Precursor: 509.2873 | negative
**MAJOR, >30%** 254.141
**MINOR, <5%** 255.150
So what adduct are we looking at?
[2M-H]-
So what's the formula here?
C13H21NO4
Instrument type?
Bruker timsTOF Pro 2
CE:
20 eV
CCS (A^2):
225.7
